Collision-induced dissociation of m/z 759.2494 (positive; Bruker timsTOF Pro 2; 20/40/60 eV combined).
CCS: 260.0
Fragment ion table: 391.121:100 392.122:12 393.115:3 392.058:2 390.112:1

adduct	[2M+Na]+
formula	C18H22ClFN2O3
precursor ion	C36H44Cl2F2N4NaO6+
